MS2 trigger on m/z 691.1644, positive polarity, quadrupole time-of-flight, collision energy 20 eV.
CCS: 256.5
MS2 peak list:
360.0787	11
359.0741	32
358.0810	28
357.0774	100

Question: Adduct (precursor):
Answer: [2M+Na]+
Question: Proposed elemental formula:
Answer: C17H16ClFN2O2
Question: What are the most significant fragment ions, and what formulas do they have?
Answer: 357.0774 C17H16ClFN2NaO2+
